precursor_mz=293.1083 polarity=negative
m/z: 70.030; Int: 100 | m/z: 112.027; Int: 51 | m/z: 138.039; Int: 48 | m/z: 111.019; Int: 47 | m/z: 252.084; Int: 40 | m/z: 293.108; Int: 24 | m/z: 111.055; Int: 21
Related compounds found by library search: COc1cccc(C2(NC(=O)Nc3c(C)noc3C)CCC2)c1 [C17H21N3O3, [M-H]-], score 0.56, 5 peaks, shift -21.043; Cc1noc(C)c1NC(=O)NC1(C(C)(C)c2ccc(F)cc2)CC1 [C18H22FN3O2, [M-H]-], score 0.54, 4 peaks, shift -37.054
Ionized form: [M-H]-
Q: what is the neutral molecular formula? C13H18N4O2S
Q: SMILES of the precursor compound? CCC(C)(NC(=O)Nc1c(C)noc1C)c1nccs1
Instrument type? Bruker timsTOF Pro 2
Collision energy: 20 eV
CCS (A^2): 169.2
